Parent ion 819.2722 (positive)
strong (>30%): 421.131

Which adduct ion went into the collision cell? [2M+Na]+
So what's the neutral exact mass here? 398.1413
Give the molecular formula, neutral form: C20H22N4O3S
Which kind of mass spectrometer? Bruker timsTOF Pro 2
Which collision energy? stepped 20/40/60 eV
Collision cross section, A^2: 272.5
